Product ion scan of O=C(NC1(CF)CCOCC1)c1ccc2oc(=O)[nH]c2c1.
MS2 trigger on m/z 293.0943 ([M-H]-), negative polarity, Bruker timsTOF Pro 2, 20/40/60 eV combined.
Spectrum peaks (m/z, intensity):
133.017 59
159.020 327
160.041 168
198.044 139
213.067 440
243.078 71
273.089 999
293.095 637
Collision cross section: 170.0
